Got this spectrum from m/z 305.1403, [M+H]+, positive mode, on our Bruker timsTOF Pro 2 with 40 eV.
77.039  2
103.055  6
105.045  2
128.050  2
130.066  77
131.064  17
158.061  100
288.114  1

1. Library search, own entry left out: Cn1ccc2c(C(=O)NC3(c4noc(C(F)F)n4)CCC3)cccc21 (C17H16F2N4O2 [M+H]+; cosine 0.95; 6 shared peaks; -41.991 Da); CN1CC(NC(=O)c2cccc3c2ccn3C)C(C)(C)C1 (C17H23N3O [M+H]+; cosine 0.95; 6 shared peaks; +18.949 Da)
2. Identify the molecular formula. C18H16N4O
3. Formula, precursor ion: C18H17N4O+
4. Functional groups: amide, benzene ring, pyridine, indole, imidazole
5. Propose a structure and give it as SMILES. c12ccn(C)c1cccc2C(=O)NCc1cn2ccccc2n1
